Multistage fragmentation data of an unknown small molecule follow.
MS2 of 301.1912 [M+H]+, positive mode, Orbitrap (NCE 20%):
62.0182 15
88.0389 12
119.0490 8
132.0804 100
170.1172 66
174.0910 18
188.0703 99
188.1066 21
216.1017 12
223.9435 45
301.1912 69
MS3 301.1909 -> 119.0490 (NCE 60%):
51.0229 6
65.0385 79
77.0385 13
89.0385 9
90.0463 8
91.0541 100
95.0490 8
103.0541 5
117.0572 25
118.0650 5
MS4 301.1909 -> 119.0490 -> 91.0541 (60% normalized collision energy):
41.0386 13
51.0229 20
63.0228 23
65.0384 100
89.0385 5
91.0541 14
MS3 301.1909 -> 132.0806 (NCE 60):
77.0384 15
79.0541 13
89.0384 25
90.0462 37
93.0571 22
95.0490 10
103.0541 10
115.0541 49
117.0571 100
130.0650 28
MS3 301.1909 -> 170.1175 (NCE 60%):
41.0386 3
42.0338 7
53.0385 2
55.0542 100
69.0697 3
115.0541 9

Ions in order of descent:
C18H25N2O2+ -(C9H15NO2)-> C9H10N+
C18H25N2O2+ -(C9H9N)-> C9H16NO2+
FORMULA	C18H24N2O2
SMILES	C(=O)(O)C(Cc1c[nH]c2ccccc12)NCC1CCCCC1
NAME	N-(cyclohexylmethyl)tryptophan
